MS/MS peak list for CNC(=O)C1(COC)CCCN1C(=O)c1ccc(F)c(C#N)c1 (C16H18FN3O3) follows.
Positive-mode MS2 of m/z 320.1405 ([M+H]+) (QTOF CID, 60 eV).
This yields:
faint	82.0642 [C5H8N+] 98.0593 [C5H8NO+] 99.0104 [C7HN+] 93.0139 [C6H2F+]
moderate	100.0181 [C7H2N+]
intense	120.0247 [C7H3FN+] 148.0196 [C8H3FNO+] 148.0309
Collision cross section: 174.9
